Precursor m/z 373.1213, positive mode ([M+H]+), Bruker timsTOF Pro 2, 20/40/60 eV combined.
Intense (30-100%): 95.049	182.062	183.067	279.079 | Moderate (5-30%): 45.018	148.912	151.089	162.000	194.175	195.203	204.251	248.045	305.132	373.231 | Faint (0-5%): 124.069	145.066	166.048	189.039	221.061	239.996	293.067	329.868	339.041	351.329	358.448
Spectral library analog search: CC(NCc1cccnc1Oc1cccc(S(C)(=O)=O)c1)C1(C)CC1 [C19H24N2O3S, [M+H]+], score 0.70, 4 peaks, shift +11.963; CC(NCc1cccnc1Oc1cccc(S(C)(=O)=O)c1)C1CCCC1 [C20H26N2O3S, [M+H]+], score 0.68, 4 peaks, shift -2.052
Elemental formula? C19H20N2O4S
Identify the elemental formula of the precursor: C19H21N2O4S+
Resolved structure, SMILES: CC(NCc1cccnc1Oc1cccc(S(C)(=O)=O)c1)c1ccoc1
